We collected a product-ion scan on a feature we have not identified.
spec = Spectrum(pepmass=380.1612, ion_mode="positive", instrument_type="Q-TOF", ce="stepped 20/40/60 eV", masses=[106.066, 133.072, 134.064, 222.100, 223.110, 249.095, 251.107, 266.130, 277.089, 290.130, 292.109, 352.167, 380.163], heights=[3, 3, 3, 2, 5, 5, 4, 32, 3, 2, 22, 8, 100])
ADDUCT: [M+H]+
NEUTRAL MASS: 379.1532
PRECURSOR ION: C21H22N3O4+
FRAGMENTS: 352.167 C20H22N3O3+, 292.109 C17H14N3O2+, 266.130 C16H16N3O+
NEUTRAL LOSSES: CO (carbon monoxide) to 352.167
FORMULA: C21H21N3O4
RDBE: 13
GROUPS: amide; methoxy; benzene ring; pyrazole
SMILES: COc1cccc(-c2cc(NC(=O)C3COCCO3)n(-c3ccccc3)n2)c1
